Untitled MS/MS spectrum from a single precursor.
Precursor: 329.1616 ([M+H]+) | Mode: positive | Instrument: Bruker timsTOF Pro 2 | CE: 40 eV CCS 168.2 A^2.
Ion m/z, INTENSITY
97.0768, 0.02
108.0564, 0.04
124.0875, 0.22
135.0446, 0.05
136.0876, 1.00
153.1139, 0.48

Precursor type [M+H]+; M(neutral) = 329.1616 - 1.0073 = 328.1543 Da.
formula_candidates=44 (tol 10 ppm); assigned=C17H20N4O3; error=+2.4 ppm; rdbe=10
Proposed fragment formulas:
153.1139 C7H13N4+, loss of C10H8O3
136.0876 C7H10N3+, loss of C10H11NO3
135.0446 C8H7O2+, loss of C9H14N4O; methylenedioxybenzyl or methoxybenzoyl
124.0875 C6H10N3+, loss of C11H11NO3
108.0564 C5H6N3+, loss of C12H15NO3
Likely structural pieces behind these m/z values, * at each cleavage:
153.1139 *NCCc1nnc2n1CCC2
136.0876 *CCc1nnc2n1CCC2
135.0446 *Cc1ccc2c(c1)OCO2
124.0875 *Cc1nnc2n1CCC2
These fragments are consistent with 3-(1,3-dioxaindan-5-yl)-N-(2-{5H,6H,7H-pyrrolo[2,1-c][1,2,4]triazol-3-yl}ethyl)propanamide, C17H20N4O3 (C1CCn2c1nnc2CCNC(=O)CCc1ccc2c(c1)OCO2).
